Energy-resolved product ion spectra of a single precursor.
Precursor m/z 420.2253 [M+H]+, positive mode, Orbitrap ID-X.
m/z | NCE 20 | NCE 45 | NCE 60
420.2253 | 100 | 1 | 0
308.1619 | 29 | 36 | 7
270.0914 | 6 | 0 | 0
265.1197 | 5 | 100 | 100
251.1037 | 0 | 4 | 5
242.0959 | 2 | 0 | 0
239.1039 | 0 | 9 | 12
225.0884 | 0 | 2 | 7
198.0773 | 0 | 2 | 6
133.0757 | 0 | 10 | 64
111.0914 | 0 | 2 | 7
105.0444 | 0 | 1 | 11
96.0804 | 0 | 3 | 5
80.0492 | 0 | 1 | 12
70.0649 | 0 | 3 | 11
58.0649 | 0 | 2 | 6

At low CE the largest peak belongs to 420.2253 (C21H26N9O+); by high CE, 265.1197 (C14H13N6+) is largest.
{"fragments": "308.1619 C16H18N7+; 265.1197 C14H13N6+; 239.1039 C12H11N6+; 105.0444 C6H5N2+; 80.0492 C5H6N+; 70.0649 C4H8N+", "formula": "C21H25N9O", "smiles": "n12nc(N3CCCN(Cc4nc(C(C)C)no4)CC3)ccc1nnc2-c1cccnc1"}
